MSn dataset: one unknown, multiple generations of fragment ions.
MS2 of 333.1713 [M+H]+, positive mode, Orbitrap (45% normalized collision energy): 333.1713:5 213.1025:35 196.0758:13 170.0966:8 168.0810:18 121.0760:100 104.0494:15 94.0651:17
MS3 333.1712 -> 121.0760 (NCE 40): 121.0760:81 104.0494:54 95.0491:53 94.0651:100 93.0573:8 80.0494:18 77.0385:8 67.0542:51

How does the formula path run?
C20H21N4O+ -(C13H12N2O)-> C7H9N2+
Q: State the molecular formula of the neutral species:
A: C20H20N4O
Q: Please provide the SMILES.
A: O=C(NC1CCc2nc[nH]c2C1)c1cc(C2CC2)nc2ccccc12
